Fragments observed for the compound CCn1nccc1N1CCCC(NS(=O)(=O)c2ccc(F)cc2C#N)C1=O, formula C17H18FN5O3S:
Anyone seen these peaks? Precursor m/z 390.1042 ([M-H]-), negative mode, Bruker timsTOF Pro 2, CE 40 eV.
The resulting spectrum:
# Abundant [over 30%]
120.026 / 183.987 / 198.998
# Less abundant [5 to 30%]
100.019 / 135.036 / 362.109
# Low abundance [up to 5%]
82.041 / 136.089 / 175.068 / 390.103
CCS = 185.0
